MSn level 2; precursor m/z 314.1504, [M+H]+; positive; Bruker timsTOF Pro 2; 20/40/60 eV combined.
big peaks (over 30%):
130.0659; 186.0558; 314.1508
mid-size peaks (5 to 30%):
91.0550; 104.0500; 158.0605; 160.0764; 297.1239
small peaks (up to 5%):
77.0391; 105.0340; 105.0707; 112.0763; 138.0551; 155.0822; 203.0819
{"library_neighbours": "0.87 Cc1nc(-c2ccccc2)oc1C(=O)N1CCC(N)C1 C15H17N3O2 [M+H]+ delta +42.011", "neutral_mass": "313.1426", "formula": "C17H19N3O3", "fragments": "186.0558 C11H8NO2+; 158.0605 C10H8NO+; 130.0659 C9H8N+", "smiles": "Cc1nc(-c2ccccc2)oc1C(=O)NC1CCC(C(N)=O)C1"}
